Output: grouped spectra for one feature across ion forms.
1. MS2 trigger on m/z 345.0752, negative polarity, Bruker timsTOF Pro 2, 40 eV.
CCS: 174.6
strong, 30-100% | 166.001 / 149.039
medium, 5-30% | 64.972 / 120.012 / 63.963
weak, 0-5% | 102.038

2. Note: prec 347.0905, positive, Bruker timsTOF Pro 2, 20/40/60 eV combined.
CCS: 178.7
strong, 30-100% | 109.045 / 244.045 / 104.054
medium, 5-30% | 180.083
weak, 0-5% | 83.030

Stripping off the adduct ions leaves 346.0825 from 345.0752 as [M-H]-, 346.0832 from 347.0905 as [M+H]+.
Formula: C14H19FN2O3S2
Fragments: from the [M+H]+ precursor, 244.045 C10H11FNO3S+, 180.083 C10H11FNO+, 109.045 C7H6F+, 104.054 C4H10NS+
Smiles: O=C(Cc1ccc(F)cc1)NCCS(=O)(=O)N1CCSCC1
